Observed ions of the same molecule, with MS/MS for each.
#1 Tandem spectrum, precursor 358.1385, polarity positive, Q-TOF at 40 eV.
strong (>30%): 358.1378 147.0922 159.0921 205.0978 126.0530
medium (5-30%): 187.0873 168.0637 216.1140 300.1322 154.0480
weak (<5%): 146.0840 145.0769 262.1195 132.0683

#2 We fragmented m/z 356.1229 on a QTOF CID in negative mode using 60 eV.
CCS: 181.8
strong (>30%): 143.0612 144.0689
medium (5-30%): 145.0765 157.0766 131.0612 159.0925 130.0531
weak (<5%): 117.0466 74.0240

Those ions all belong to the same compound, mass 357.1312 from 358.1385 as [M+H]+, 357.1302 from 356.1229 as [M-H]-.
1. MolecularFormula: C16H18F3N3O3
2. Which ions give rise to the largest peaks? from the [M-H]- precursor, 157.0766 C10H9N2-, 145.0765 C9H9N2-, 144.0689 C9H8N2-, 143.0612 C9H7N2-, 131.0612 C8H7N2-
3. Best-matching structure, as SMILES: CCc1nc2ccccc2n1CC(=O)N(CCC(F)(F)F)CC(=O)O
